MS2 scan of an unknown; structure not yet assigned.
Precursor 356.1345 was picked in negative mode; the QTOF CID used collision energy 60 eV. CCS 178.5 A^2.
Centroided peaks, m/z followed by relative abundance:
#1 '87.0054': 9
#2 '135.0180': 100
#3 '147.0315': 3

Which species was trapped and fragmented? [M-H]-. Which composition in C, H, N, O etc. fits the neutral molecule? C15H18F3N5O2. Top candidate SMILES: O=C(Cc1noc(Cn2ccc(C(F)(F)F)n2)n1)NC1CCCCC1.
